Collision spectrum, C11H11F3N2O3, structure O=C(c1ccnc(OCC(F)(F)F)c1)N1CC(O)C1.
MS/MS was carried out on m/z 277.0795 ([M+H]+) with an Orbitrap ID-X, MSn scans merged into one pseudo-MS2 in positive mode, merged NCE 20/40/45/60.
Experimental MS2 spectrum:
(277.0796, 100) C11H12F3N2O3+
(233.0533, 58) C9H8F3N2O2+
(204.0266, 31) C8H5F3NO2+
(194.0423, 28)
(177.0397, 28) C7H6F3NO+
(112.0393, 16)
(101.0196, 15)
(66.0099, 34) C4H2O+
